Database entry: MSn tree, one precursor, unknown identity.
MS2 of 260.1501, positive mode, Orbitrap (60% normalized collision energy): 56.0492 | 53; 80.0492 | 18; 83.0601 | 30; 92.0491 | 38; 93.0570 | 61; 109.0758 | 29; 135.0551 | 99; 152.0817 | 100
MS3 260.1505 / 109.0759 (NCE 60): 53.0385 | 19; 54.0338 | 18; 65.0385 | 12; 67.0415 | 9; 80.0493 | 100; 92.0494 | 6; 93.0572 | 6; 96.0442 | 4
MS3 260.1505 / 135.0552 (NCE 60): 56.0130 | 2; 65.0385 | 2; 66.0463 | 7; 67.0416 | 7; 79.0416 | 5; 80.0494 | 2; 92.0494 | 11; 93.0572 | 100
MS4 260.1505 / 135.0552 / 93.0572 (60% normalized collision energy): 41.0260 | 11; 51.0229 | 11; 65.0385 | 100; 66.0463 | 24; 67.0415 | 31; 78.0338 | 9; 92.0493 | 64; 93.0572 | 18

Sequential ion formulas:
C13H18N5O+, minus C7H9N3O gives C6H9N2+
C13H18N5O+, minus C6H11N3 gives C7H7N2O+, minus CNO gives C6H7N+
adduct: [M+H]+
formula: C13H17N5O
smiles: Cc1nn(C)c(C)c1NC(=O)NCc1cccnc1
